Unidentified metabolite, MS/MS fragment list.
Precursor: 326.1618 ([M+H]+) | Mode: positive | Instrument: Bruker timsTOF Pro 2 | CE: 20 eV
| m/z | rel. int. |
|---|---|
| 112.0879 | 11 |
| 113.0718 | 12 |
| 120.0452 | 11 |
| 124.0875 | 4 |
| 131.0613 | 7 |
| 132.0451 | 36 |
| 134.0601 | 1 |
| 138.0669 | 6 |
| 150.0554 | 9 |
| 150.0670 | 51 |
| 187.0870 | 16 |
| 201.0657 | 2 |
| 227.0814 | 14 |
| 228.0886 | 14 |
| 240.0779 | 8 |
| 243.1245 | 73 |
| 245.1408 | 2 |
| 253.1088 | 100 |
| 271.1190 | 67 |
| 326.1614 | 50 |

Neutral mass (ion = [M+H]+): 326.1618 - 1.0073 = 325.1545 Da.
31 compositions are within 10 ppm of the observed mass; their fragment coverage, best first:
C17H19N5O2 +2.0 ppm, 100%
C15H24N3O3P -3.1 ppm, 95%
C16H23NO6 +6.1 ppm, 94%
C15H18F3N5 +9.5 ppm, 93%
C16H24ClN3O2 -3.6 ppm, 91%
Fragment-based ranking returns C17H19N5O2; error = +2.0 ppm, RDBE = 11.
Reading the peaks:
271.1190 C14H15N4O2+, loss of C3H5N
253.1088 C14H13N4O+, loss of C3H7NO
243.1245 C13H15N4O+, loss of C4H5NO
240.0779 C13H10N3O2+, loss of C4H10N2
187.0870 C11H11N2O+, loss of C6H9N3O
150.0670 C7H8N3O+, loss of C10H12N2O
132.0451 C8H6NO+, loss of C9H14N4O
120.0452 C7H6NO+, loss of C10H14N4O
112.0879 C5H10N3+, loss of C12H10N2O2
Structural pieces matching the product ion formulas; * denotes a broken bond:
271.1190 *C(=O)c1ccccc1NCC(=O)Nc1cc(C)nn1C
243.1245 *c1ccccc1NCC(=O)Nc1cc(C)nn1C
187.0870 *CNc1ccccc1C(=O)NCC#C
150.0670 *CC(=O)Nc1cc(C)nn1C
Our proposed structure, C#CCNC(=O)c1ccccc1NCC(=O)Nc1cc(C)nn1C, matches the formula C17H19N5O2.
